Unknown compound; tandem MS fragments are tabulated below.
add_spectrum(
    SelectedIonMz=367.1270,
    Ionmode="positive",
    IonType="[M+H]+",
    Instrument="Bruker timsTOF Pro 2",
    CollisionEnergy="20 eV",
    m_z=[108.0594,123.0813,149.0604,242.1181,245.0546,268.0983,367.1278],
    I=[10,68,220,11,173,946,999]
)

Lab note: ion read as [M+H]+, so M = 367.1270 - 1.0073 = 366.1197 Da.
Taking C18H17F3N2O3 from the 117 candidates at 10 ppm (+1.6 ppm error, RDBE 10).
Consistent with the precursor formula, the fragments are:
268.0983 C16H14NO3+, loss of C2H4F3N
245.0546 C10H8F3N2O2+, loss of C8H10O
Everything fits COc1cc(C(=O)Nc2cccc(C(=O)NCC(F)(F)F)c2)ccc1C, a C18H17F3N2O3 molecule.
